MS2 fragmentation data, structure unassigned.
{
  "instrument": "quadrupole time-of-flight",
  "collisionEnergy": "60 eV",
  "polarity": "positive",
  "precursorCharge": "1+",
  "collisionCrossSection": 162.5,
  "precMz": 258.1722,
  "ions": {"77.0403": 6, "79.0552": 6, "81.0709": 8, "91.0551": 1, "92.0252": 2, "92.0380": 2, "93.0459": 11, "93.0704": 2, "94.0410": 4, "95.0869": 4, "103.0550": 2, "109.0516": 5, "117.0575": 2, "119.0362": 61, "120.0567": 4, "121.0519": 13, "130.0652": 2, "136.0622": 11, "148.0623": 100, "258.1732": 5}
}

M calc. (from [M+H]+): 258.1722 - 1.0073 = 257.1649 Da
Note: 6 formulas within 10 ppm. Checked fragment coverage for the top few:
C11H20FN5O -1.0 ppm, 20%
C14H19N5 +3.4 ppm, 100%
C13H24ClN3 -3.7 ppm, 8%
C13H23NO4 +8.6 ppm, 57%
C11H23N5S -9.7 ppm, 20%
With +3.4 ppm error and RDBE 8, C14H19N5 fits the fragments better than the alternatives.
Main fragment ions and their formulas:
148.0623 C6H6N5+, loss of C8H14
136.0622 C5H6N5+, loss of C9H14
121.0519 C5H5N4+, loss of C9H15N
119.0362 C5H3N4+, loss of C9H17N
81.0709 C6H9+, loss of C8H11N5
79.0552 C6H7+, loss of C8H13N5
77.0403 C6H5+, loss of C8H15N5
Here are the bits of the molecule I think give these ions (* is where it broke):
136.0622 *N(*)c1ncnc2[nH]ncc12
121.0519 *c1ncnc2[nH]ncc12
119.0362 *c1ncnc2[nH]ncc12
81.0709 *C1(*)CCCCC1
Annotated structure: 2-{1H-pyrazolo[3,4-d]pyrimidin-4-yl}-2-azaspiro[4.5]decane (C14H19N5), C1CN(c2ncnc3[nH]ncc23)CC12CCCCC2
